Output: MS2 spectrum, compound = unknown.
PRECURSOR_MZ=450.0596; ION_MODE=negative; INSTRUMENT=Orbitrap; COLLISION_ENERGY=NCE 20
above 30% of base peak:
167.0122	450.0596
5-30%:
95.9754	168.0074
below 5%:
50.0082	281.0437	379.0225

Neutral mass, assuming [M-H]-: 450.0596 + 1.0073 = 451.0669 Da.
A 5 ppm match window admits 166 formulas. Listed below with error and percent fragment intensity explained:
C11H19F6N3O5S2 -0.3 ppm, 98%
C19H18FN3O5S2 -0.7 ppm, 98%
C13H17F4N3O8S -0.8 ppm, 98%
C13H18ClN7O7S -1.8 ppm, 98%
Both C13H18ClN7O7S and C11H19F6N3O5S2 annotate the same product ions, yet the formula is C13H18ClN7O7S (-1.8 ppm, RDBE 8).
Annotated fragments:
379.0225 C10H12ClN6O6S-, loss of C3H5NO
95.9754 H2NO3S-, loss of C13H15ClN6O4
Substructures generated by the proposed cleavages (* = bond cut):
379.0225 *NS(=O)(=O)OCC1OC(n2cnc3c(N)nc(Cl)nc32)C(O)C1O
95.9754 *NS(=O)(=O)O*
These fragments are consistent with Ascamycin, C13H18ClN7O7S (CC(N)C(=O)NS(=O)(=O)OCC1OC(n2cnc3c(N)nc(Cl)nc32)C(O)C1O).
